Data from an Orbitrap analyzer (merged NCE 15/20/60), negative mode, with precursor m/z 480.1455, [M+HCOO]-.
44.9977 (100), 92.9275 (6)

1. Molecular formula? C21H21N7O2S
2. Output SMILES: O=S(=O)(c1ccccc1)N1CCCN(c2ccc3nnc(-c4cccnc4)n3n2)CC1
